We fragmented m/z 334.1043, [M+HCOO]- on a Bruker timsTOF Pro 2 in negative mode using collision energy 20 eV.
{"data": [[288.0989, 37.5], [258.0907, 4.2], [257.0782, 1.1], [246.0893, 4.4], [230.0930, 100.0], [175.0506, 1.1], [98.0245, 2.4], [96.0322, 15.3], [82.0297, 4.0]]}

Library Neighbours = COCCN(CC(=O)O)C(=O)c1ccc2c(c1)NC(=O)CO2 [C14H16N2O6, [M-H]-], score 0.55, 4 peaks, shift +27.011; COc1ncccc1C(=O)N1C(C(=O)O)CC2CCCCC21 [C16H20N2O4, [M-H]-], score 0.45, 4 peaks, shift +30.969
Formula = C14H15N3O4
Fragments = 288.0989 C14H14N3O4-; 258.0907 C13H12N3O3-; 246.0893 C12H12N3O3-; 230.0930 C12H12N3O2-; 82.0297 C4H4NO-
Groups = amide, benzene ring
Smiles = Cc1cc(OCC(=O)NCc2cccc(C(N)=O)c2)no1
Name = 3-({2-[(5-methyl-1,2-oxazol-3-yl)oxy]acetamido}methyl)benzamide
